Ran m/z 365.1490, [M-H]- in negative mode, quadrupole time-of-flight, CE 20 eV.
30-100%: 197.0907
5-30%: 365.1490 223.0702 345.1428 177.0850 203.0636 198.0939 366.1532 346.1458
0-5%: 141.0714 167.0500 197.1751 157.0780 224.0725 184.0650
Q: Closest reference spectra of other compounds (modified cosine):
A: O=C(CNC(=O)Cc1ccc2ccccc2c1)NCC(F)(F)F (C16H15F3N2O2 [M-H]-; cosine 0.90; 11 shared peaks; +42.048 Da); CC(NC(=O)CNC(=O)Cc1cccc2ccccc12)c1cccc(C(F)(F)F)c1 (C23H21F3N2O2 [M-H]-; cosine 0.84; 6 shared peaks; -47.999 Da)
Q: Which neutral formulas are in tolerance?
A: C15H27ClN2O6 (+1.4 ppm), C19H21F3N2O2 (+2.1 ppm), C16H22N4O6 (+6.4 ppm); 83 CHNOPSFCl formulas within 10 ppm
Q: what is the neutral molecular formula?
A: C19H21F3N2O2
Q: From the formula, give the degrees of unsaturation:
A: 9
Q: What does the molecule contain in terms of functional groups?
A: amide; benzene ring; trifluoromethyl
Q: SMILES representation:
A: CC(C)C(NC(=O)Cc1cccc2ccccc12)C(=O)NCC(F)(F)F
